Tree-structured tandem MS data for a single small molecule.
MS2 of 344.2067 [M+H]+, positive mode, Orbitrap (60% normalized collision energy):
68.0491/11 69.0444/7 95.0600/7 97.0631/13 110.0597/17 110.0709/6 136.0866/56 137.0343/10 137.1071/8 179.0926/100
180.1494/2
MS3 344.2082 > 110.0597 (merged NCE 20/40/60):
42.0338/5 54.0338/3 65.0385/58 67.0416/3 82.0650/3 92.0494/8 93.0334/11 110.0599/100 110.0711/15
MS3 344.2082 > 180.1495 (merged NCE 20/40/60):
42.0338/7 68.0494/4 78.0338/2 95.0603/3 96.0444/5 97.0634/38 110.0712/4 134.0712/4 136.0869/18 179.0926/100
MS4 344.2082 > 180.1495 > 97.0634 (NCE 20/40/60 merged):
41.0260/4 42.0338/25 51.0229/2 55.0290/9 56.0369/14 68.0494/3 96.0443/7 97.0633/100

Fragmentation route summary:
C18H26N5O2+ -(C12H18N4O)-> C6H8NO+
So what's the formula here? C18H25N5O2
SMILES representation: Cc1nc2n(n1)CC(NC(=O)Nc1cccc(OCC(C)C)c1)CC2
